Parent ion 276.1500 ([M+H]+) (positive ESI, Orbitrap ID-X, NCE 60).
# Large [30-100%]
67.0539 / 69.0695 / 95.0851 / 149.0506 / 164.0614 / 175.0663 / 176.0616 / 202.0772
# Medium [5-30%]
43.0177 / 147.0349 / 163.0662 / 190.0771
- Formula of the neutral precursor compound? C15H18FN3O
- Structure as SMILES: CC1(C)CCC(CNc2ncnc3ccc(F)cc23)O1
